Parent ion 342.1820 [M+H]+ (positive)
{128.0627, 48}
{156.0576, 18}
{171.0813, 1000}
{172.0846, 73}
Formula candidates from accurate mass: C19H23N3O3 (+2.3 ppm), C18H28ClNO3 (-3.1 ppm), C9H21F2N9O3 (+3.5 ppm), C19H26ClF2N (+7.4 ppm), C13H28ClN3O5 (+8.7 ppm); 41 CHNOPSFCl formulas within 10 ppm. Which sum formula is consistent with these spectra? C19H23N3O3. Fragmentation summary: 171.0813 C12H11O+; 128.0627 C10H8+. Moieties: amide, methoxy, urea, benzene ring, piperidine. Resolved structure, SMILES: COc1ccc2cc(CNC(=O)C3CCCN(C(N)=O)C3)ccc2c1. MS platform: Bruker timsTOF Pro 2. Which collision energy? 40 eV. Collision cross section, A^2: 187.8.
